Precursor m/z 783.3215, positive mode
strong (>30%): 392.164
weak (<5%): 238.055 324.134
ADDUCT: [2M+H]+
FORMULA: C19H25N3O4S
INSTRUMENT: Bruker timsTOF Pro 2
COLLISION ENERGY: 20 eV
CCS: 263.6
